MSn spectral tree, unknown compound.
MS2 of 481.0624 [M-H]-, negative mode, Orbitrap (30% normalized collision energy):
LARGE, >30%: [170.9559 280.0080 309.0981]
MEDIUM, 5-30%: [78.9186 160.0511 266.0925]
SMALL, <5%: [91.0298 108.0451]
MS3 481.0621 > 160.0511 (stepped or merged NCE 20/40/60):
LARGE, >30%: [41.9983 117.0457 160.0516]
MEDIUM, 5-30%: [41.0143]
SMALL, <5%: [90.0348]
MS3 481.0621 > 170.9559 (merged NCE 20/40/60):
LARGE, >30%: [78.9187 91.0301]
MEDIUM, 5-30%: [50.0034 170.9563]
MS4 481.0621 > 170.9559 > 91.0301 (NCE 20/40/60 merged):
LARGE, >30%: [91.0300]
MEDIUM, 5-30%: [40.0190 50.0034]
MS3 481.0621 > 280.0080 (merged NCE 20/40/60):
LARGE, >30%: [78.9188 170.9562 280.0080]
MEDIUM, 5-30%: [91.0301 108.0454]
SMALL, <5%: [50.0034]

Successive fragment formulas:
C21H18BrN6O3- -(C13H12BrN3O2)-> C8H6N3O-
C21H18BrN6O3- -(C16H14N4O3)-> C5H4BrN2- -(BrH)-> C5H3N2-
C21H18BrN6O3- -(C10H7N3O2)-> C11H11BrN3O-
1. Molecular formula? C21H19BrN6O3
2. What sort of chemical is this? Organic acids and derivatives > Carboxylic acids and derivatives > Amino acids, peptides, and analogues
3. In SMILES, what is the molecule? NC(=O)c1nn(CC(=O)N2C(C(=O)Nc3cccc(Br)n3)CC3CC32)c2ccccc12
4. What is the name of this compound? Complement factor D-IN-1
